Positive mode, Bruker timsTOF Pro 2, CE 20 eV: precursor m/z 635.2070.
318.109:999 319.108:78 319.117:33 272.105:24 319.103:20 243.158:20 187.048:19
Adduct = [2M+H]+
Neutral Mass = 317.1012
Formula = C15H15N3O5
